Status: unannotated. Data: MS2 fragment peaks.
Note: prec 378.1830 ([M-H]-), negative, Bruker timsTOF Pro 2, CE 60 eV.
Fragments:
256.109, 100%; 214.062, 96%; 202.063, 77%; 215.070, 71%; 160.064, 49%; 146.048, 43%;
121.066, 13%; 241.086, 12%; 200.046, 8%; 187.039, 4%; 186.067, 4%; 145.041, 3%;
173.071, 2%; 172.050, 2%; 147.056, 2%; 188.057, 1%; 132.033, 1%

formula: C22H25N3O3
smiles: Cc1cccc(C)c1OC1CCN(C(=O)c2ccc3c(c2)[nH]c(=O)n3C)CC1
